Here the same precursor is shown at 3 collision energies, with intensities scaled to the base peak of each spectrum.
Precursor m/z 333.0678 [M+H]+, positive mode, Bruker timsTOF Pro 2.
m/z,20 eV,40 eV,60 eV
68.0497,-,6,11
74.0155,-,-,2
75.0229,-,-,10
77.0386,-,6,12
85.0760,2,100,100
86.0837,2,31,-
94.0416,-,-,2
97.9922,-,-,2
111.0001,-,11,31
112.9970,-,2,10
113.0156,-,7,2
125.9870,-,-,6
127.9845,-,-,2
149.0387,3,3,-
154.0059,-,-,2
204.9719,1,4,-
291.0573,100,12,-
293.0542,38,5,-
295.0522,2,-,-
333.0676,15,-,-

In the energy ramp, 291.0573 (C11H16ClN2O3S+) starts as the base peak and 85.0760 (C4H9N2+) ends as it.
{"formula": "C13H17ClN2O4S", "smiles": "COc1ccc(Cl)cc1S(=O)(=O)N1CCN(C(C)=O)CC1", "name": "1-[4-(5-chloro-2-methoxybenzenesulfonyl)piperazin-1-yl]ethan-1-one"}
